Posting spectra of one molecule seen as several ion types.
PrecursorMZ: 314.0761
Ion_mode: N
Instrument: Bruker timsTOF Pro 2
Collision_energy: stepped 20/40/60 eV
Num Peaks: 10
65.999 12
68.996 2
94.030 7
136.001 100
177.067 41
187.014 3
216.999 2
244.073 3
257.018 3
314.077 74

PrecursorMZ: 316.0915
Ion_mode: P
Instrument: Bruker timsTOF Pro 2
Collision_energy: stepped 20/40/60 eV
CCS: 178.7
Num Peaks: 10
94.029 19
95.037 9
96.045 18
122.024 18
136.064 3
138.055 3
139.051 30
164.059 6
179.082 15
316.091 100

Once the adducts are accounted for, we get 315.0834 from 314.0761 as [M-H]-; 315.0842 from 316.0915 as [M+H]+.
Question: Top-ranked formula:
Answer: C13H12F3N3O3
Question: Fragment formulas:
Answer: from the [M-H]- precursor, 177.067 C9H9N2O2-, 136.001 C4HF3NO-, 94.030 C5H4NO-
Question: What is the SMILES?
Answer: CC(C)(NC(=O)c1cncc(O)c1)c1cc(C(F)(F)F)on1
